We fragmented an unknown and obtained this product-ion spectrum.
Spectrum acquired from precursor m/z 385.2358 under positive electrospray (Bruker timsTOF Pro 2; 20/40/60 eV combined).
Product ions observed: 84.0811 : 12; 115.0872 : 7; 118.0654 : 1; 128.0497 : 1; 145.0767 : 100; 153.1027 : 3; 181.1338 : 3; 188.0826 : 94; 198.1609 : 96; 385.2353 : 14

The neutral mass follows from [M+H]+ as 385.2358 - 1.0073 = 384.2285 Da.
Formula: C20H28N6O2, +3.0 ppm, RDBE 10 (one of 52 candidates at 10 ppm).
Assign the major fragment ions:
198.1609 C10H20N3O+, loss of C10H9N3O
188.0826 C10H10N3O+, loss of C10H19N3O
145.0767 C9H9N2+, loss of C11H20N4O2
115.0872 C5H11N2O+, loss of C15H18N4O
84.0811 C5H10N+, loss of C15H19N5O2; tetrahydropyridinium (piperidine type)
Observed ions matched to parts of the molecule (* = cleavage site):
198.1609 *N1CCC(N2CCN(CC)C2=O)CC1
188.0826 *C(=O)NCc1nc2ccccc2n1C
145.0767 *Cc1nc2ccccc2n1C
115.0872 *N1CCN(CC)C1=O
The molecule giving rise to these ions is CCN1CCN(C2CCN(C(=O)NCc3nc4ccccc4n3C)CC2)C1=O (C20H28N6O2).
